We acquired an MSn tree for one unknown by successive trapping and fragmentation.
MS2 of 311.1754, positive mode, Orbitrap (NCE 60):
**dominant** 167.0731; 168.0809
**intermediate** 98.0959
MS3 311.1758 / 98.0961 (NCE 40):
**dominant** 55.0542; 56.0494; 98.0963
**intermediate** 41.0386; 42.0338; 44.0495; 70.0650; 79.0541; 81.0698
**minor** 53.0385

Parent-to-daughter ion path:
C19H23N2O2+, minus C13H11NO2 gives C6H12N+
Adduct: [M+H]+
Formula: C19H22N2O2
Smiles: CC1CCC(O)CN1C(=O)c1nc2ccccc2cc1C1CC1
Name: rac-(3R,6R)-1-(3-cyclopropylquinoline-2-carbonyl)-6-methylpiperidin-3-ol
